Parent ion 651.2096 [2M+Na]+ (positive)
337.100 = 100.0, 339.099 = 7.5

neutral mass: 314.1100
formula: C14H19FN2O3S
rdbe: 6
instrument: Bruker timsTOF Pro 2
collision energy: 40 eV
ccs: 247.2
